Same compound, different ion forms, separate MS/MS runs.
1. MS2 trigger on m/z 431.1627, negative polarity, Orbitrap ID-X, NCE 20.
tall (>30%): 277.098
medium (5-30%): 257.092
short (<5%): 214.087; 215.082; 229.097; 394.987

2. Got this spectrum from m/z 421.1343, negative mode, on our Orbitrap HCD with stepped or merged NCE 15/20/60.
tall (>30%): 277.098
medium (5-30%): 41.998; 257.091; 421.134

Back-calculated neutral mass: 386.1645 from 431.1627 as [M+HCOO]-; 386.1649 from 421.1343 as [M+Cl]-.
Formula: C21H23FN2O4
Fragments: from the [M+Cl]- precursor, 277.098 C17H13N2O2-, 41.998 CNO-
Smiles: CC(NC(=O)C(Cc1ccccc1)NC(=O)OCc1ccccc1)C(=O)CF
